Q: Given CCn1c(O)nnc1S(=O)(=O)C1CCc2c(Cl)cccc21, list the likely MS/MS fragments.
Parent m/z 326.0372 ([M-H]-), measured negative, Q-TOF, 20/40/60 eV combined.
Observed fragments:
63.964 5 O2S-
127.038 8
151.032 4 C9H8Cl-
175.005 8
214.994 100 C9H8ClO2S-
326.037 41 C13H13ClN3O3S-
CCS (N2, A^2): 169.3
